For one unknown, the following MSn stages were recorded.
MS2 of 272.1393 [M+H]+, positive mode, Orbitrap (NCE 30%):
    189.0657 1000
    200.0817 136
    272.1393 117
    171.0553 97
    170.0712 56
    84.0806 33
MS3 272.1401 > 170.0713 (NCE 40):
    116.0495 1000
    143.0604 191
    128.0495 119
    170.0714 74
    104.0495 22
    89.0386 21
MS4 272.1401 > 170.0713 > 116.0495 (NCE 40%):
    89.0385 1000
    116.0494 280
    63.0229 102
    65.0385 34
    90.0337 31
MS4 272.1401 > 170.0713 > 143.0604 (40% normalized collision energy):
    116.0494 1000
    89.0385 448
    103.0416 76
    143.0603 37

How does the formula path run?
C15H18N3O2+ -(C5H10O2)-> C10H8N3+ -(C2H2N2)-> C8H6N+
C15H18N3O2+ -(C5H10O2)-> C10H8N3+ -(CHN)-> C9H7N2+
formula	C15H17N3O2
smiles	CC1(CNC(=O)c2cnc(-c3ccccc3)[nH]2)COC1
name	N-[(3-methyloxetan-3-yl)methyl]-2-phenyl-1H-imidazole-4-carboxamide
